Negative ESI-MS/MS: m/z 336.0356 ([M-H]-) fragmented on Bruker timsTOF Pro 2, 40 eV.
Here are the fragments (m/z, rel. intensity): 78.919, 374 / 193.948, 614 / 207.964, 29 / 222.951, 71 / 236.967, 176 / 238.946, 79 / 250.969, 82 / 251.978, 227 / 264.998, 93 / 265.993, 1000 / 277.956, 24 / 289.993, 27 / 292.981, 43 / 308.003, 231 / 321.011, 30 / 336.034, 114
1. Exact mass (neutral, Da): 337.0426
2. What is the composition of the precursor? C14H15BrN3O2-
3. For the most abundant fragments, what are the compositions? 265.993 C10H9BrN3O-; 193.948 C7H3BrN2-; 78.919 Br-
4. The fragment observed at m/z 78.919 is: Br-
5. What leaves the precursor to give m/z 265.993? C4H6O
6. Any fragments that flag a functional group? 78.919 = bromide
7. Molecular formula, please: C14H16BrN3O2
8. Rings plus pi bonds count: 8
9. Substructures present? amide; alcohol; benzene ring; imidazole; aryl bromide
10. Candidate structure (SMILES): CN(CC1(O)CCC1)C(=O)c1cc(Br)cc2[nH]cnc12
